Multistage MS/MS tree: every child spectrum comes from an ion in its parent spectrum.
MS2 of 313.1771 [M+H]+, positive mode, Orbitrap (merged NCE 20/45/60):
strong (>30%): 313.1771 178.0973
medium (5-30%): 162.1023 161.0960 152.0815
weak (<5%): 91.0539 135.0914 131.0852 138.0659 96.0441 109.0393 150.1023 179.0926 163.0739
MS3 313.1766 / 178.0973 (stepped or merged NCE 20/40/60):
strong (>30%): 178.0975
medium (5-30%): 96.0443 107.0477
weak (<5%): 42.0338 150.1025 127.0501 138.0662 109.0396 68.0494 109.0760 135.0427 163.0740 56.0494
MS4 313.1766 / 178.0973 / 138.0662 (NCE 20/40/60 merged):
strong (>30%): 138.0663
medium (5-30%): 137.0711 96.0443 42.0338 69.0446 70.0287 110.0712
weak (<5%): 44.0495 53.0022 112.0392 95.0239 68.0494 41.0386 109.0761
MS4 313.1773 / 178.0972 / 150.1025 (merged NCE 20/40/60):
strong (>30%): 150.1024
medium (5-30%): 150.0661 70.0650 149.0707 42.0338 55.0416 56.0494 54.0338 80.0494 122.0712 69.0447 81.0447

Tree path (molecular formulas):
C16H21N6O+, minus C7H9N3 gives C9H12N3O+, minus C3H4 gives C6H8N3O+
C16H21N6O+, minus C7H9N3 gives C9H12N3O+, minus CO gives C8H12N3+
Which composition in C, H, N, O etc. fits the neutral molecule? C16H20N6O. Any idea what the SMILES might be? COc1ccnc(N2CCN(c3cc(C4CC4)ncn3)CC2)n1.
